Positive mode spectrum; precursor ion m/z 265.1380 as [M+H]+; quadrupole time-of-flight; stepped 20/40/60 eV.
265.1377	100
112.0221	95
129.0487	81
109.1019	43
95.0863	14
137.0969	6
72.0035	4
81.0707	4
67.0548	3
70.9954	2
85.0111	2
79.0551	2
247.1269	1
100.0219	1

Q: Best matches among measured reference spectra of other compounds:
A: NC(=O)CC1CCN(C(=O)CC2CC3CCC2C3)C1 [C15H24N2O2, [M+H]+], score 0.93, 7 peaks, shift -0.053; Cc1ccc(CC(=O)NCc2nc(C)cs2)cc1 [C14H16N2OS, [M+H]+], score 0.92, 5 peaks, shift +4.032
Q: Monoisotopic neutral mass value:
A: 264.1296
Q: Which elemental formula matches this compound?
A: C14H20N2OS
Q: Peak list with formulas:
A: 137.0969 C9H13O+, 129.0487 C5H9N2S+, 112.0221 C5H6NS+, 109.1019 C8H13+, 95.0863 C7H11+
Q: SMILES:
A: Cc1csc(CNC(=O)CC2CC3CCC2C3)n1
Q: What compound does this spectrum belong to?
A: 2-{bicyclo[2.2.1]heptan-2-yl}-N-[(4-methyl-1,3-thiazol-2-yl)methyl]acetamide
